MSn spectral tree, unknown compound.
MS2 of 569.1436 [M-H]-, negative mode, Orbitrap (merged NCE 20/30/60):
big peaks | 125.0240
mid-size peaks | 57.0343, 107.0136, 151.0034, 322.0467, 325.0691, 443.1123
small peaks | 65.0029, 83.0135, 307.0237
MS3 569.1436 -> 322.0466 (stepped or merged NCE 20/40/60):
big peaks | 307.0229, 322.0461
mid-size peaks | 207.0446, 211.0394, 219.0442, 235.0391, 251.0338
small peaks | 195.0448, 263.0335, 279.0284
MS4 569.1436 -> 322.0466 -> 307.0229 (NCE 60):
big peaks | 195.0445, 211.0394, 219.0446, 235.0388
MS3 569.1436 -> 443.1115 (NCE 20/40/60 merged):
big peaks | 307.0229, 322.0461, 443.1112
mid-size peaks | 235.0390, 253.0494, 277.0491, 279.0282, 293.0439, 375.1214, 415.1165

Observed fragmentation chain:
C32H25O10- -(C14H15O4)-> C18H10O6- -(CH3)-> C17H7O6-
C32H25O10- -(C6H6O3)-> C26H19O7-
FORMULA: C32H26O10
NP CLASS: Shikimates and Phenylpropanoids > Flavonoids
SMILES: COc1ccc(C2Oc3cc(O)cc(O)c3C(=O)C2C2C(=O)c3c(O)cc(O)cc3OC2c2ccc(OC)cc2)cc1
NAME: (-)-CHAMAEJASMENIN B
MAIN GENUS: Stellera
